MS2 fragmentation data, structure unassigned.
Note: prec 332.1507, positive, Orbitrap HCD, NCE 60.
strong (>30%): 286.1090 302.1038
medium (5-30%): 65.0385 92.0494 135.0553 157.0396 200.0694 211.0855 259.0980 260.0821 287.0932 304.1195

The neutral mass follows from [M+H]+ as 332.1507 - 1.0073 = 331.1434 Da.
Searched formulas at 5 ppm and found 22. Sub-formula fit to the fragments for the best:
C19H17N5O +0.3 ppm, 100%
C11H18F5N5O +0.8 ppm, 89%
C11H21N7O3S +2.3 ppm, 90%
Going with C19H17N5O here - most fragments fit it, +0.3 ppm off, RDBE 14.
Product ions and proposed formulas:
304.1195 C17H14N5O+, loss of ethylene (C2H4)
302.1038 C17H12N5O+, loss of C2H6
287.0932 C17H11N4O+, loss of C2H7N
286.1090 C17H12N5+, loss of ethanol (C2H6O)
92.0494 C6H6N+, loss of C13H12N4O
Assign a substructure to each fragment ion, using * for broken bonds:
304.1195 *Oc1ccccc1Nc1ncnc2c1cnn2-c1ccccc1
302.1038 *Oc1ccccc1Nc1ncnc2c1cnn2-c1ccccc1
286.1090 *c1ccccc1Nc1ncnc2c1cnn2-c1ccccc1
92.0494 *Nc1ccccc1*
Compound: CCOc1ccccc1Nc1ncnc2c1cnn2-c1ccccc1; Formula: C19H17N5O
